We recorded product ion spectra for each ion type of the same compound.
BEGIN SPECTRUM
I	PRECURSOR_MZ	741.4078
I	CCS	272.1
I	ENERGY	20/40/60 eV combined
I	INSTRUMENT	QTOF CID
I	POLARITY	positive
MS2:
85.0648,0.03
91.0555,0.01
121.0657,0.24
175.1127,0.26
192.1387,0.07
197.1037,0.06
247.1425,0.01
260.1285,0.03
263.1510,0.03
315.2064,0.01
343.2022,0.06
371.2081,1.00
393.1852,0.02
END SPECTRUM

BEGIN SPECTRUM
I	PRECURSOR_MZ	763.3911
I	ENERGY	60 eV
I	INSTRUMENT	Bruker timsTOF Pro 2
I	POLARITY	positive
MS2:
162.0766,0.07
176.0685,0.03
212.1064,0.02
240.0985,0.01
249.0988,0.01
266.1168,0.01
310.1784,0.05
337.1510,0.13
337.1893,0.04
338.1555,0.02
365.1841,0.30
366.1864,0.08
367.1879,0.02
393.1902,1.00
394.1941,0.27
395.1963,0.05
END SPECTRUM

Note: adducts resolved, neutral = 370.2003 from 741.4078 as [2M+H]+, 370.2009 from 763.3911 as [2M+Na]+.
Q: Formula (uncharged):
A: C20H26N4O3
Q: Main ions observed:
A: from the [2M+H]+ precursor, 371.2081 C20H27N4O3+; 197.1037 C8H13N4O2+; 192.1387 C12H18NO+; 175.1127 C12H15O+; 121.0657 C8H9O+
Q: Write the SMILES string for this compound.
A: COc1ccccc1C1(CNC(=O)c2cn(CC3(C)COC3)nn2)CCC1
